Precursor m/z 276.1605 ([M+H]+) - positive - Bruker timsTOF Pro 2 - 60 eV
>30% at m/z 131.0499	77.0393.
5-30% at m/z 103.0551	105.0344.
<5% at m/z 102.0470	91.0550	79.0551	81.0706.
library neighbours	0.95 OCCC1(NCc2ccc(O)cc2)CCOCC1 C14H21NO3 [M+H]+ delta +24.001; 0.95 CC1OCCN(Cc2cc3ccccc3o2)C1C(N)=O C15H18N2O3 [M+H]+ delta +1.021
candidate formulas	C16H21NO3 (+3.9 ppm), C13H25NO3S (-8.3 ppm), C11H19F2N5O (-9.2 ppm); 11 CHNOPSFCl formulas within 10 ppm
formula	C16H21NO3
fragments	131.0499 C9H7O+; 103.0551 C8H7+; 77.0393 C6H5+
diagnostic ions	77.0393 = phenyl
smiles	OCCC1(NCc2cc3ccccc3o2)CCOCC1
name	2-(4-{[(1-benzofuran-2-yl)methyl]amino}oxan-4-yl)ethan-1-ol
